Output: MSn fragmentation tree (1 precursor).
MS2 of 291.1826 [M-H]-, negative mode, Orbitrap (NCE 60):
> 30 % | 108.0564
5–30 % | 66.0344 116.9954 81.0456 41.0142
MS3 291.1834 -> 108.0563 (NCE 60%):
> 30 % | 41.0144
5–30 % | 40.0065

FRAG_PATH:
C15H23N4O2- -(C10H17NO2)-> C5H6N3-
Question: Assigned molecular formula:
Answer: C15H24N4O2
Question: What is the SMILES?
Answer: CC(Cn1cc(C2CC2)nn1)NC(=O)C1(C)CCCOC1
